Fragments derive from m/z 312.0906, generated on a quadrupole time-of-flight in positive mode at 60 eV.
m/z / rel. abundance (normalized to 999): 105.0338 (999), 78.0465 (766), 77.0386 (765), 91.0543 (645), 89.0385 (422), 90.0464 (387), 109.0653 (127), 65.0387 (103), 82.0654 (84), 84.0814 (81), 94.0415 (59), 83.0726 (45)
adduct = [M+H-CH3OH]+
neutral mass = 343.1090
precursor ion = C14H18NO5S+
fragments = 109.0653 C7H9O+; 105.0338 C7H5O+; 91.0543 C7H7+; 90.0464 C7H6+; 89.0385 C7H5+; 78.0465 C6H6+; 77.0386 C6H5+; 65.0387 C5H5+
diagnostic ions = 91.0543 = benzyl/tropylium; 84.0814 = tetrahydropyridinium (piperidine type); 77.0386 = phenyl
formula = C15H21NO6S
rdbe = 6
groups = carboxylic acid, methoxy, sulfonamide, benzene ring, piperidine
name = 1-[2-methoxy-5-(methoxymethyl)benzenesulfonyl]piperidine-2-carboxylic acid
smiles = COCc1ccc(OC)c(S(=O)(=O)N2CCCCC2C(=O)O)c1
